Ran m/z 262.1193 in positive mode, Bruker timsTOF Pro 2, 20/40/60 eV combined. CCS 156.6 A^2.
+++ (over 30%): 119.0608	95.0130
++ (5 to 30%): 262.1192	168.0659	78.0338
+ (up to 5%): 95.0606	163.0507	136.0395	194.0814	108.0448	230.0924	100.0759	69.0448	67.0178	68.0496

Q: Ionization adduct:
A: [M+H]+
Q: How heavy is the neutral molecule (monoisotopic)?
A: 261.1113
Q: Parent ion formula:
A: C13H16N3O3+
Q: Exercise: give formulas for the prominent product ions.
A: 168.0659 C8H10NO3+, 119.0608 C7H7N2+, 95.0606 C5H7N2+, 95.0130 C5H3O2+, 78.0338 C5H4N+
Q: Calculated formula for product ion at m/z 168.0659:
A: C8H10NO3+
Q: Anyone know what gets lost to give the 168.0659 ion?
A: C5H6N2
Q: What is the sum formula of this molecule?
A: C13H15N3O3
Q: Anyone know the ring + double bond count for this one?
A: 8
Q: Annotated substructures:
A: amide; methoxy; pyrrolidine; furan; imidazole
Q: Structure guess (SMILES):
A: [nH]1ccnc1C1CC(OC)CN1C(=O)c1ccoc1
Q: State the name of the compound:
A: 2-[(4R)-1-(furan-3-carbonyl)-4-methoxypyrrolidin-2-yl]-1H-imidazole
